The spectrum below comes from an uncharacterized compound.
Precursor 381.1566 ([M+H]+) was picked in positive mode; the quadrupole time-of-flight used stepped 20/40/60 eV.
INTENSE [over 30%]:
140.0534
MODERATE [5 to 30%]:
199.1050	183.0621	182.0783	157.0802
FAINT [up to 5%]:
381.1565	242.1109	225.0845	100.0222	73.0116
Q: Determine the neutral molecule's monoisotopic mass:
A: 380.1482
Q: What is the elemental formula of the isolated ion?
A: C18H23F2N4OS+
Q: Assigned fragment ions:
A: 199.1050 C10H13F2N2+, 182.0783 C10H10F2N+, 140.0534 C7H10NS+
Q: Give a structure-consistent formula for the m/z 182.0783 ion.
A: C10H10F2N+
Q: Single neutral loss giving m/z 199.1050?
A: C8H10N2OS
Q: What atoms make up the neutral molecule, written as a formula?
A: C18H22F2N4OS
Q: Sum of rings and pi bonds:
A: 9
Q: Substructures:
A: aniline nitrogen; urea; benzene ring; pyrrolidine; thiazole; aryl fluoride
Q: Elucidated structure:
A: Cc1cnc(C(C)(C)NC(=O)NC2CCN(c3c(F)cccc3F)C2)s1
